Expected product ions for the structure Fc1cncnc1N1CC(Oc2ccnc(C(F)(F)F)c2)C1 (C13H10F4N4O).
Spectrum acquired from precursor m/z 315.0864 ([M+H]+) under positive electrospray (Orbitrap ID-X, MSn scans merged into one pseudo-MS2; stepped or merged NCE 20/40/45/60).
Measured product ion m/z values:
52.018 0.143, 72.024 0.230, 79.029 0.147, 99.035 0.199, 114.046 0.141, 126.046 0.820, 152.062 0.286, 315.086 1.000
